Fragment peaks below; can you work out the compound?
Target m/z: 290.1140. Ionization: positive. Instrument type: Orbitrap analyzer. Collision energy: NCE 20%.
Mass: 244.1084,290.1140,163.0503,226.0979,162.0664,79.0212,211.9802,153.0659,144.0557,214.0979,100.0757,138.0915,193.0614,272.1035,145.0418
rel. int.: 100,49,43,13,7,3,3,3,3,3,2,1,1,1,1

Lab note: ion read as [M+H]+, so M = 290.1140 - 1.0073 = 289.1067 Da.
Within 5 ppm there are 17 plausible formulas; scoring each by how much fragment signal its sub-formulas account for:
C7H21ClN5O3P -1.1 ppm, 7%
C14H15N3O4 +1.6 ppm, 96%
C12H17F2N3OS +2.4 ppm, 8%
A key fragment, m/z 244.1084, matches C13H14N3O2+ derived from C14H15N3O4 and has no counterpart in C12H17F2N3OS.
Consensus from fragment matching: C14H15N3O4 (+1.6 ppm error, RDBE 9).
Observed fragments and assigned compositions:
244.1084 C13H14N3O2+, loss of formic acid (or H2O + CO) (CH2O2)
226.0979 C13H12N3O+, loss of CH4O3
162.0664 C8H8N3O+, loss of C6H8O3
Bond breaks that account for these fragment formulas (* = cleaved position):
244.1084 *C1(NC(=O)c2cn3ccccc3n2)CCOCC1
162.0664 *NC(=O)c1cn2ccccc2n1
Everything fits C(=O)(O)C1(NC(=O)c2cn3ccccc3n2)CCOCC1, a C14H15N3O4 molecule.
